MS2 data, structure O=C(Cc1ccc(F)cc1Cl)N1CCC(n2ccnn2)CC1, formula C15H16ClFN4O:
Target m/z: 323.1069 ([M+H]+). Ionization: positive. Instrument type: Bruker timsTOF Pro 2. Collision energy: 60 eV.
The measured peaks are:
high (over 30%):
143.006 [C7H5ClF+]
mid (5 to 30%):
84.081 [C5H10N+], 107.030 [C7H4F+], 108.037 [C7H5F+]
low (up to 5%):
116.991
